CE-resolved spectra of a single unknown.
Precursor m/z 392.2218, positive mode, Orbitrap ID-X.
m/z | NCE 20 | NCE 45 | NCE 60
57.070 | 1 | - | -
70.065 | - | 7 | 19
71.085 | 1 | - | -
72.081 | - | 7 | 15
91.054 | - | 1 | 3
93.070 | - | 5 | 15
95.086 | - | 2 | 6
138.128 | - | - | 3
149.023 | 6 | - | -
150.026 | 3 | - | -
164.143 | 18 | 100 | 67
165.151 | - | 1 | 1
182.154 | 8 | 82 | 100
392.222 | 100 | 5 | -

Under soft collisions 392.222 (C25H30NO3+) leads; under hard collisions 182.154 (C11H20NO+) leads.
By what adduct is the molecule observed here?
[M]+
Identify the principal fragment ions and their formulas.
182.154 C11H20NO+; 164.143 C11H18N+; 93.070 C7H9+; 72.081 C4H10N+; 70.065 C4H8N+
Which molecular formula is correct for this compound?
C25H30NO3+
Compound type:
Benzenoids > Benzene and substituted derivatives > Diphenylmethanes
Structure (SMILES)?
O=C(OC1CC2CCC(C1)[N+]21CCCC1)C(O)(c1ccccc1)c1ccccc1
Name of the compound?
Trospium
